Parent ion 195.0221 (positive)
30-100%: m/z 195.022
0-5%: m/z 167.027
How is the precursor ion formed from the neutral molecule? [M+H]+. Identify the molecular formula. C8H6N2O2S. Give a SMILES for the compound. c1c(C(=O)O)cnc2snc(C)c12. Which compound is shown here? 3-methyl-[1,2]thiazolo[5,4-b]pyridine-5-carboxylic acid. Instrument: Orbitrap ID-X. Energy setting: NCE 20.
